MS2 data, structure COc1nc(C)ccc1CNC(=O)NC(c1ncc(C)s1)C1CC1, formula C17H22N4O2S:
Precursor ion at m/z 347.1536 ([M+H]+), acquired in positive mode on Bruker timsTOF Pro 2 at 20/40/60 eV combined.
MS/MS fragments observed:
strong (>30%): 152.054 [C8H10NS+]
medium (5-30%): 150.038 [C8H8NS+] 137.030 [C7H7NS+] 136.077 [C8H10NO+] 106.066 [C7H8N+] 195.059 [C9H11N2OS+] 112.022 [C5H6NS+] 154.050
weak (<5%): 169.080 [C8H13N2S+] 153.104 [C8H13N2O+]
